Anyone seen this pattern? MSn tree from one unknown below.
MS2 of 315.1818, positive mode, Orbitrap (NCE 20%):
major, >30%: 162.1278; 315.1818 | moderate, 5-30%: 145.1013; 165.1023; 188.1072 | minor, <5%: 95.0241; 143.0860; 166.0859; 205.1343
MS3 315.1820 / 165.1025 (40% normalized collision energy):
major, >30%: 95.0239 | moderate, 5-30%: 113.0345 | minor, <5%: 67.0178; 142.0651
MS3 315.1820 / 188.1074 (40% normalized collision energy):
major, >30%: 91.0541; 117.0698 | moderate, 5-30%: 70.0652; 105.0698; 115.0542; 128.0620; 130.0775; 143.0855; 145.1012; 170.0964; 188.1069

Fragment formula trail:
C17H23N4O2+, minus C5H9N3O gives C12H14NO+
Q: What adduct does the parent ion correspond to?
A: [M+H]+
Q: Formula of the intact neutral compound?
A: C17H22N4O2
Q: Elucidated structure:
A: COc1nn(C)cc1NC(=O)N1CCC(Cc2ccccc2)C1
